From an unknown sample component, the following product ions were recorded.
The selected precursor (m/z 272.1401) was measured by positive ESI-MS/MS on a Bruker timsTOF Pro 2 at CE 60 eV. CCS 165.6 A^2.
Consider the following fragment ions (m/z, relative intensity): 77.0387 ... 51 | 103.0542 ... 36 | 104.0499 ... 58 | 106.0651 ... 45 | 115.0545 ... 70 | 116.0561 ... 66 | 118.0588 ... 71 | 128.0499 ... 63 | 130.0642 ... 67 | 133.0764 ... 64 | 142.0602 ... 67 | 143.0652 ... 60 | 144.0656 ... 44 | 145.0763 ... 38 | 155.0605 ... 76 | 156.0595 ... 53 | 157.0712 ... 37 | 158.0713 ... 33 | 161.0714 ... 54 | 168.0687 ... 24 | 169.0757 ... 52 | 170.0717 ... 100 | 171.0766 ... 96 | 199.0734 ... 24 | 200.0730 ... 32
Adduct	[M+H]+
Neutral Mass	271.1321
Precursor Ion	C15H18N3O2+
Fragments	170.0717 C10H8N3+; 155.0605 C10H7N2+; 133.0764 C8H9N2+
Diagnostic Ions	77.0387 = phenyl
Formula	C15H17N3O2
Rdbe	9
Groups	benzene ring, pyrazole
Smiles	Cn1[nH]c(C2CCC2)c(-c2ccc3c(c2)OCO3)c1=N
